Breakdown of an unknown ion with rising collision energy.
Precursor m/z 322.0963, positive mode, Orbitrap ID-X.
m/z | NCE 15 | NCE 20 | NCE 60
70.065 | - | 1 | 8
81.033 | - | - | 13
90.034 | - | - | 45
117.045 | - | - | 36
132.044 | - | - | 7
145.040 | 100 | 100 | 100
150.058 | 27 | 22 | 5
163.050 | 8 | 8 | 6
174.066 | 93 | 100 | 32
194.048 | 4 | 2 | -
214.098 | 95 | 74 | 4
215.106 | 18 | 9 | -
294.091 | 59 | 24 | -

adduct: [M+H]+
formula: C13H15N5O3S
smiles: CS(=O)(=O)C1CCN(C(=O)c2ccccc2-n2cnnn2)C1
